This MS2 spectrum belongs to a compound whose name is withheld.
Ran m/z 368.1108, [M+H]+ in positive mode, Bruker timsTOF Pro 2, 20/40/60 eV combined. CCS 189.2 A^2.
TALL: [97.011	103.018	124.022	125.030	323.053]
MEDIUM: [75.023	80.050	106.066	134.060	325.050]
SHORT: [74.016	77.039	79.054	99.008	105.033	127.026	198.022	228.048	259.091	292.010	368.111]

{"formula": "C16H21N3O3S2", "smiles": "CNC(=O)c1ccc(S(=O)(=O)NCC(c2cccs2)N(C)C)cc1"}
